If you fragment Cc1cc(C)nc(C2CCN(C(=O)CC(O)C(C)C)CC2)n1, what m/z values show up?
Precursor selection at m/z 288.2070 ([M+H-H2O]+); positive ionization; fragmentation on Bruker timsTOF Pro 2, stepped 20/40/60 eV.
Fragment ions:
69.0706:0.02 "C5H9+", 82.0654:0.02 "C5H8N+", 97.0779:0.03, 135.0936:0.03 "C8H11N2+", 145.0766:0.02 "C9H9N2+", 146.0838:0.10 "C9H10N2+", 147.0920:0.11 "C9H11N2+", 149.1086:0.04 "C9H13N2+", 159.0908:0.11 "C10H11N2+", 160.0992:0.16 "C10H12N2+", 161.1079:0.08 "C10H13N2+", 175.1236:0.50 "C11H15N2+", 190.1361:0.12 "C11H16N3+", 192.1506:0.39 "C11H18N3+", 218.1311:0.06 "C12H16N3O+", 288.2075:1.00 "C17H26N3O+"
CCS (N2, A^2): 174.0
